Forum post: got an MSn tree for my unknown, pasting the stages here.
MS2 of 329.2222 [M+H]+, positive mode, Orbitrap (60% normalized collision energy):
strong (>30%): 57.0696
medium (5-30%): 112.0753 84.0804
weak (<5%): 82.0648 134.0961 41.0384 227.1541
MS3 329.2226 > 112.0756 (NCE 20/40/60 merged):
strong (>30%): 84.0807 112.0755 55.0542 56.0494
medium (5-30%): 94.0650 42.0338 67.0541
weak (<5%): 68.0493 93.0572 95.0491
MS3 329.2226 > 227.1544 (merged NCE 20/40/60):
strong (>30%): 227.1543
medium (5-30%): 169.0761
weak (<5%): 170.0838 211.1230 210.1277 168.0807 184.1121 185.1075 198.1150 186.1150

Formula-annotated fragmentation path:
C20H29N2O2+ -(C14H19NO)-> C6H10NO+
C20H29N2O2+ -(C5H10O2)-> C15H19N2+
Question: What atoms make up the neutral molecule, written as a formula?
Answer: C20H28N2O2
Question: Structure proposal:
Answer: CC1Cc2ccccc2N1C(=O)C1CCN(C(=O)C(C)(C)C)CC1
